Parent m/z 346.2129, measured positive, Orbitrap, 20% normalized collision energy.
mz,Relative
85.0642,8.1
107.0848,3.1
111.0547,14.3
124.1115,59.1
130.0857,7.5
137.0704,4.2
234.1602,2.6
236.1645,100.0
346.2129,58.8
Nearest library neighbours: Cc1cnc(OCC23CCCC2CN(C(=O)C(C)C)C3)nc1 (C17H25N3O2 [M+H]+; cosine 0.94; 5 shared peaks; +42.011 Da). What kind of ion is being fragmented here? [M+H]+. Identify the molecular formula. C19H27N3O3. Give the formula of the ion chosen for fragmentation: C19H28N3O3+. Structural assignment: Cc1cnc(OCC23CCCC2CN(C(=O)C2CCCCO2)C3)nc1.
